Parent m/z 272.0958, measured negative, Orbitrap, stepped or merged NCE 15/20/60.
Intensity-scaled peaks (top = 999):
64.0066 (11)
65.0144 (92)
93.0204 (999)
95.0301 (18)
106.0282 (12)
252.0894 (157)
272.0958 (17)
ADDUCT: [M-H]-
FORMULA: C13H12FN5O
SMILES: CN(Cc1ccccc1F)C(=O)Cn1cnc(C#N)n1
